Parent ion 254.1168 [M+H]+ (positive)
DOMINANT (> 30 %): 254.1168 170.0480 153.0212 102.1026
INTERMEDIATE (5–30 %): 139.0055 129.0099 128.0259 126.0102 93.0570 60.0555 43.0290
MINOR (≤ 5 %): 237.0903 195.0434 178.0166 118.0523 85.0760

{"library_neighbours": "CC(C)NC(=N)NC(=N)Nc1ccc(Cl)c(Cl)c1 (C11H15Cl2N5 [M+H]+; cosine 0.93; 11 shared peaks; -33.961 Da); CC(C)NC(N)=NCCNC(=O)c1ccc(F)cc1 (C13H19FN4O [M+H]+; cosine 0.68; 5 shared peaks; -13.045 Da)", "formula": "C11H16ClN5", "fragments": "195.0434 C8H8ClN4+, 170.0480 C7H9ClN3+, 153.0212 C7H6ClN2+, 128.0259 C6H7ClN+, 126.0102 C6H5ClN+, 93.0570 C6H7N+, 60.0555 CH6N3+, 43.0290 CH3N2+", "name": "chlorguanide", "smiles": "c1cc(NC(N)=NC(N)=NC(C)C)ccc1Cl", "instrument": "Orbitrap ID-X", "collision_energy": "stepped or merged NCE 20/30/60"}
